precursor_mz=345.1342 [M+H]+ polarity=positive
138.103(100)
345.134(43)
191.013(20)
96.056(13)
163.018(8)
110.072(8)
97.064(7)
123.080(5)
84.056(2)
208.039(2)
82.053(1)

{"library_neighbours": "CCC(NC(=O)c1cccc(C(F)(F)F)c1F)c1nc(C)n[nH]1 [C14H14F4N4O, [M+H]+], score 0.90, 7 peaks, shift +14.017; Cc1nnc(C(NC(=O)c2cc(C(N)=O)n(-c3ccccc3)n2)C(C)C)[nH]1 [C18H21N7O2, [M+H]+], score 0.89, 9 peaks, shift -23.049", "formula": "C15H16F4N4O", "fragments": "191.013 C8H3F4O+, 138.103 C7H12N3+", "name": "2-fluoro-N-[2-methyl-1-(5-methyl-4H-1,2,4-triazol-3-yl)propyl]-3-(trifluoromethyl)benzamide", "smiles": "Cc1nnc(C(NC(=O)c2cccc(C(F)(F)F)c2F)C(C)C)[nH]1", "instrument": "Bruker timsTOF Pro 2", "collision_energy": "stepped 20/40/60 eV", "ccs": "177.8"}
